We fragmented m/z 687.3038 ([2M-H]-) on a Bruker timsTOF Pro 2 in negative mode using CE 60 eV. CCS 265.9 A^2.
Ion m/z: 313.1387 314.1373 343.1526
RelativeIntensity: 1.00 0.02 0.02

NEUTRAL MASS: 344.1558
FORMULA: C19H24N2O2S
FRAGMENTS: 313.1387 C18H21N2OS-
SMILES: CCC1(CCc2ccccc2)CCCN1C(=O)c1csc(CO)n1
